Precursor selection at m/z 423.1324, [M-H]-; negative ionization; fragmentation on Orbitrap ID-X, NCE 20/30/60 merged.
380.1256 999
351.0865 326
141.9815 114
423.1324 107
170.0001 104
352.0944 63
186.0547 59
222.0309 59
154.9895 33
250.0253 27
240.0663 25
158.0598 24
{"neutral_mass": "424.1401", "formula": "C20H25ClN2O6", "precursor_ion": "C20H24ClN2O6-", "fragments": "380.1256 C19H23ClNO5-; 352.0944 C17H19ClNO5-; 222.0309 C11H9ClNO2-; 170.0001 C7H5ClNO2-; 141.9815 C6H3ClO2-", "neutral_losses": "CHNO (isocyanic acid) to 380.1256", "smiles": "O1CCCC1COC(=O)C1=C(C)N(C)C(=O)NC1c1cc(Cl)c(O)c(OCC)c1"}
